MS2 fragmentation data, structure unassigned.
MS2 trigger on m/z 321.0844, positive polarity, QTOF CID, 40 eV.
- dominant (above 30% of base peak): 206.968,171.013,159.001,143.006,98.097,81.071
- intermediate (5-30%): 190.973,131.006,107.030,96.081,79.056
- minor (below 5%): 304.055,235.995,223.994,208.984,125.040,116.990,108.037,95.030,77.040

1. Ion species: [M+H]+
2. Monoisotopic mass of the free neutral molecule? 320.0762
3. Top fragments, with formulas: 206.968 C7H5ClFO2S+; 143.006 C7H5ClF+; 81.071 C6H9+
4. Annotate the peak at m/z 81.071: C6H9+
5. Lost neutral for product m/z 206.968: C6H14N2
6. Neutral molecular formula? C13H18ClFN2O2S
7. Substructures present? primary amine, sulfonamide, benzene ring, aryl fluoride, aryl chloride
8. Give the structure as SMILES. Cc1cc(S(=O)(=O)NC2CCCCC2N)c(Cl)cc1F
